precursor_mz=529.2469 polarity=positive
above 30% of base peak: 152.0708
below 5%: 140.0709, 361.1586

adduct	[M+H]+
candidate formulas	C22H42ClF5N2S2 (-0.4 ppm), C25H33ClF4N6 (+0.9 ppm), C27H36N4O5S (-1.9 ppm), C17H39F3N6O5S2 (+3.9 ppm), C25H43Cl2FO6 (-4.6 ppm); 170 CHNOPSFCl formulas within 5 ppm
formula	C27H36N4O5S
class	Indolecarboxylic acids and derivatives
smiles	CCS(=O)(=O)N1CCC(C(C)n2c(C)c(C(=O)NCc3c(OC)cc(C)[nH]c3=O)c3ccccc32)CC1
instrument	Orbitrap ID-X
collision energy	NCE 20
